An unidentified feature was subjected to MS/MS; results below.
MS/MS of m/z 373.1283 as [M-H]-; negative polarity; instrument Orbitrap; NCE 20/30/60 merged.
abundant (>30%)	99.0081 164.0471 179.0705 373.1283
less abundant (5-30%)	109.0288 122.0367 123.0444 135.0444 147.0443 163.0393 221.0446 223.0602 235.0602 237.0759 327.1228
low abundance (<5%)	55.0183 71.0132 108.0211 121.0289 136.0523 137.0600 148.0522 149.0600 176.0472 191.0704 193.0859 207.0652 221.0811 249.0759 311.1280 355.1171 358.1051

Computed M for [M-H]-: 373.1283 + 1.0073 = 374.1356
Neutral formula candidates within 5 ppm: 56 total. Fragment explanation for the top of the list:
C14H23N4O6P +0.1 ppm, 93%
C18H24F2O4S -2.0 ppm, 98%
C20H22O7 -2.6 ppm, 99%
Top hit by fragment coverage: C20H22O7 [-2.6 ppm, RDBE 10]
Fragment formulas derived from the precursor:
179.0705 C10H11O3-, loss of C10H10O4
164.0471 C9H8O3-, loss of C11H13O4
122.0367 C7H6O2-, loss of C13H15O5
109.0288 C6H5O2-, loss of C14H16O5
99.0081 C4H3O3-, loss of C16H18O4
Fragments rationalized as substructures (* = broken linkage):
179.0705 *OCC(*)Cc1ccc(O)c(OC)c1
164.0471 *C(*)(O)Cc1ccc(O)c(OC)c1
99.0081 *C1COC(=O)C1(*)O
Formula C20H22O7 - structure COc1cc(CC2COC(=O)C2(O)Cc2ccc(O)c(OC)c2)ccc1O.
Biosynthetic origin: Shikimates and Phenylpropanoids / Lignans / Dibenzylbutyrolactone lignans
In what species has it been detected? Wikstroemia indica, Trachelospermum axillare, Bupleurum salicifolium, Trachelospermum asiaticum and 14 more
